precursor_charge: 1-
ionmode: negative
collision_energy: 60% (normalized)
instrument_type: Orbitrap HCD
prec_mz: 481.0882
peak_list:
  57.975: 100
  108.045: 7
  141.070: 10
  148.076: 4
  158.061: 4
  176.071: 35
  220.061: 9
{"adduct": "[M-H]-", "formula": "C24H22N2O5S2", "smiles": "CC(=Cc1ccccc1)C=C1SC(=S)N(CCCC(=O)Nc2ccc(C(=O)O)c(O)c2)C1=O"}
